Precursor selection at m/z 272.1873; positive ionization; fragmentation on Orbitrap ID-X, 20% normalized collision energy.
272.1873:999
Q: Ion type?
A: [M+H]+
Q: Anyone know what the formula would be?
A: C15H21N5
Q: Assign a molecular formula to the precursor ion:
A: C15H22N5+
